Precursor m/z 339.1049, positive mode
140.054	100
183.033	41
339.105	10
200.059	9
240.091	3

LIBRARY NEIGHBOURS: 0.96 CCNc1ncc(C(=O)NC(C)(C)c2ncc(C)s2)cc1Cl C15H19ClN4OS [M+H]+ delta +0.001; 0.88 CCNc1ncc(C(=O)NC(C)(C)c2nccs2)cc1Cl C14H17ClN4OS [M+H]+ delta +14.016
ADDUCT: [M+H]+
FORMULA: C15H19ClN4OS
GROUPS: amide; pyridine; thiazole; aryl chloride
NAME: 5-chloro-6-(ethylamino)-N-[2-(4-methyl-1,3-thiazol-2-yl)propan-2-yl]pyridine-3-carboxamide
SMILES: CCNc1ncc(C(=O)NC(C)(C)c2nc(C)cs2)cc1Cl
INSTRUMENT: Bruker timsTOF Pro 2
COLLISION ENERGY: 20 eV
CCS: 185.2
